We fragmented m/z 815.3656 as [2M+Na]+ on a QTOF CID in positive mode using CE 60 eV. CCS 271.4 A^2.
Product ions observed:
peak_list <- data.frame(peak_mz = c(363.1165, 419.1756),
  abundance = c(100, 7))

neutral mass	396.1885
formula	C18H23F3N6O
